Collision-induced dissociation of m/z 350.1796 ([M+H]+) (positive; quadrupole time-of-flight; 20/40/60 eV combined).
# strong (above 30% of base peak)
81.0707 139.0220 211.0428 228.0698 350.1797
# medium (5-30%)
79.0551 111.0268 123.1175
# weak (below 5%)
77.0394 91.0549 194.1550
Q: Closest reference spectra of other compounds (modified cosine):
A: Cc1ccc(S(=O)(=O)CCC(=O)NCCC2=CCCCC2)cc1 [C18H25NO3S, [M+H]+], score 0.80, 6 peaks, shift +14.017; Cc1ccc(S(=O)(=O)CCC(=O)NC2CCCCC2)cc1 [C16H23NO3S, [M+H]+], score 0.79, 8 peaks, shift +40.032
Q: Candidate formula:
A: C19H27NO3S
Q: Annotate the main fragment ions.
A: 228.0698 C10H14NO3S+; 211.0428 C10H11O3S+; 139.0220 C7H7OS+; 123.1175 C9H15+; 81.0707 C6H9+
Q: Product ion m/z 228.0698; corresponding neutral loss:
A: C9H14
Q: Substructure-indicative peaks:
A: 77.0394 = phenyl
Q: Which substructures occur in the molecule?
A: amide, sulfone, benzene ring
Q: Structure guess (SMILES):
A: Cc1ccc(S(=O)(=O)CCC(=O)NC(C)C2CC3CCC2C3)cc1
